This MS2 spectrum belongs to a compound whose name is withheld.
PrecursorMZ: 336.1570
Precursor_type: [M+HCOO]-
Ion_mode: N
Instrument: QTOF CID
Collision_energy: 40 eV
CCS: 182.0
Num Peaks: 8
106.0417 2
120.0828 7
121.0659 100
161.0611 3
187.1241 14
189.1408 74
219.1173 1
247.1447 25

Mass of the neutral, [M+HCOO]- basis: 336.1570 - 44.9982 = 291.1588 Da
Accurate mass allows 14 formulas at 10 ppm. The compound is C15H21N3O3 (+1.7 ppm, 7 rings plus double bonds).
Fragment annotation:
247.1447 C14H19N2O2-, loss of C2H3NO3
189.1408 C12H17N2-, loss of C4H5NO5
187.1241 C12H15N2-, loss of C4H7NO5
161.0611 C10H9O2-, loss of C6H13N3O3
121.0659 C8H9O-, loss of C8H13N3O4
120.0828 C8H10N-, loss of C8H12N2O5
Rough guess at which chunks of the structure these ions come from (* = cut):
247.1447 *N1CCC(NC(=O)COc2ccc(CC)cc2)C1
161.0611 *C(=O)COc1ccc(CC)cc1
121.0659 *Oc1ccc(CC)cc1
This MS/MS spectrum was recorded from CCc1ccc(OCC(=O)NC2CCN(C(N)=O)C2)cc1, which has the formula C15H21N3O3.
